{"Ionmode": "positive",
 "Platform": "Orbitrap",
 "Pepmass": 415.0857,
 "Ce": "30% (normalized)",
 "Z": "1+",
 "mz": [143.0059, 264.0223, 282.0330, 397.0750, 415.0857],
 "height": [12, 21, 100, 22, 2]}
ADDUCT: [M+H]+
FORMULA: C21H16ClFN2O4
SMILES: O=C(Nc1ccc2c(c1)OCCO2)c1cccn(Cc2c(F)cccc2Cl)c1=O
